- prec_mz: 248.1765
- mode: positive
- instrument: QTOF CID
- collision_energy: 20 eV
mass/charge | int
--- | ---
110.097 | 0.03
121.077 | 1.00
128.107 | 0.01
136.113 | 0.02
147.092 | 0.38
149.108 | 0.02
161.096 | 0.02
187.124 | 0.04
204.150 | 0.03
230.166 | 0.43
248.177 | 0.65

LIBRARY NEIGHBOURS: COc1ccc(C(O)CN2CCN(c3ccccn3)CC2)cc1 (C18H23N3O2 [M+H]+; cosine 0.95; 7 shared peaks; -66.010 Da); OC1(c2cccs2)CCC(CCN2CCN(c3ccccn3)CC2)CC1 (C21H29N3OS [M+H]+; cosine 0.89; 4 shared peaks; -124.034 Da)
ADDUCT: [M+H]+
CANDIDATE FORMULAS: C11H22FN3O2 (-1.5 ppm), C14H21N3O (+3.1 ppm), C12H26NO2P (-3.6 ppm), C7H18FN9 (+9.3 ppm); 5 CHNOPSFCl formulas within 10 ppm
FORMULA: C14H21N3O
FRAGMENTS: 230.166 C14H20N3+; 204.150 C12H18N3+; 187.124 C12H15N2+; 147.092 C9H11N2+; 121.077 C7H9N2+; 110.097 C7H12N+
NEUTRAL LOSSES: H2O (water) to 230.166
SMILES: OC(CN1CCN(c2ccccn2)CC1)C1CC1
